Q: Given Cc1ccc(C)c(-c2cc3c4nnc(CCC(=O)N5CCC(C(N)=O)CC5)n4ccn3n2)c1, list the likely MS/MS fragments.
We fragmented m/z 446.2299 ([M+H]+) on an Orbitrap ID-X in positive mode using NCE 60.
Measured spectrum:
strong (>30%): 276.124 318.135
medium (5-30%): 141.014 290.140
